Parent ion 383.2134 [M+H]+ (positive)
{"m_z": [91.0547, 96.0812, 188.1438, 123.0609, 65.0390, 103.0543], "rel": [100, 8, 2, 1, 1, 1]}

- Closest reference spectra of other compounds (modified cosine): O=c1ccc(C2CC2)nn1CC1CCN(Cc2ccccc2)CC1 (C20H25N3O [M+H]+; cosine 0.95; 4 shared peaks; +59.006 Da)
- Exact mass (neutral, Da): 382.2057
- Formula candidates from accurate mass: C15H29ClF2N6O (+0.5 ppm), C23H27FN2O2 (+1.2 ppm), C17H34O7S (+9.4 ppm); 57 CHNOPSFCl formulas within 10 ppm
- State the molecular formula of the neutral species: C23H27FN2O2
- Fragment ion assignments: 96.0812 C6H10N+; 91.0547 C7H7+
- Which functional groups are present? amide; tertiary amine; benzene ring; piperidine; aryl fluoride
- Structure, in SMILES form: CC1(C(=O)NC2COc3ccc(F)cc3C2)CCN(Cc2ccccc2)CC1
- Which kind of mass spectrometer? Bruker timsTOF Pro 2
- Collision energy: 60 eV
- CCS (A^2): 193.2
